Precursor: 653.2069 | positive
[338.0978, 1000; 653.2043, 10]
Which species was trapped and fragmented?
[2M+Na]+
Chemical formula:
C15H16F3NO3
Instrument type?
Bruker timsTOF Pro 2
Which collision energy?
20 eV
Collision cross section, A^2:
241.3
